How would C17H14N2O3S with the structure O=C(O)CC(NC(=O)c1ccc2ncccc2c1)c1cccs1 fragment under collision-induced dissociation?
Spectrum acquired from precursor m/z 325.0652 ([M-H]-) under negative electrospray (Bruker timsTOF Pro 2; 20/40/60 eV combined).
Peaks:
128.0501(37) (C9H6N-)
153.0012(53) (C7H5O2S-)
171.0563(1000) (C10H7N2O-)
281.0757(88) (C16H13N2OS-)
325.0659(536) (C17H13N2O3S-)
Collision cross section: 180.5
